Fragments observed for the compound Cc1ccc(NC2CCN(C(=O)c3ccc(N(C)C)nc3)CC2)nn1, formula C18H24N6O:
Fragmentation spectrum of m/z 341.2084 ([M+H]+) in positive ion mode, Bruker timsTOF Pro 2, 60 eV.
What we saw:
mz  Int. (%)  label
77.0398  2.1
78.0353  3.0  C5H4N+
79.0430  10.4  C5H5N+
80.0504  5.9  C5H6N+
92.0506  5.6  C6H6N+
93.0581  8.5  C6H7N+
94.0662  61.5  C6H8N+
104.0504  3.3  C7H6N+
106.0534  11.7  C6H6N2+
121.0770  13.2  C7H9N2+
149.0718  100.0  C8H9N2O+
